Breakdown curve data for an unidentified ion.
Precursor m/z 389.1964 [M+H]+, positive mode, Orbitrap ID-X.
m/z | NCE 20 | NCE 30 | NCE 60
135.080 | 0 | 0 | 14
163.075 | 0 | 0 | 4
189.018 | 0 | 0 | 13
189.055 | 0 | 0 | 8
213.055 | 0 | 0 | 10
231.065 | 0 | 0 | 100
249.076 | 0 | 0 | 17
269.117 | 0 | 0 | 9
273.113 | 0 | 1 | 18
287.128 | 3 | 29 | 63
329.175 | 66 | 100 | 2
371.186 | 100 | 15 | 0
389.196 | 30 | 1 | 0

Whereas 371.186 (C22H27O5+) is the most intense fragment under gentle conditions, 231.065 (C13H11O4+) prevails under harsh ones.
FRAGMENTS: 371.186 C22H27O5+; 329.175 C20H25O4+; 287.128 C17H19O4+; 273.113 C16H17O4+; 249.076 C13H13O5+; 231.065 C13H11O4+
FORMULA: C22H28O6
CLASS: Benzopyrans / 1-benzopyrans
SMILES: O1c2c3c(c(C(CCC)CC(=O)O)c(O)c2C(=O)C(C)C1C)OC(C)(C)C=C3
NAME: Calolongic acid
REPORTED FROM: Calophyllum recedens, Calophyllum pinetorum, Calophyllum membranaceum, among others
